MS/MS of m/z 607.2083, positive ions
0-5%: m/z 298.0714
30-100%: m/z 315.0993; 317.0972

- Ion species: [2M+Na]+
- Assigned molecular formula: C14H17ClN4O
- Formula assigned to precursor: C28H34Cl2N8NaO2+
- Instrument: Bruker timsTOF Pro 2
- CE: 40 eV
- CCS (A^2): 248.1
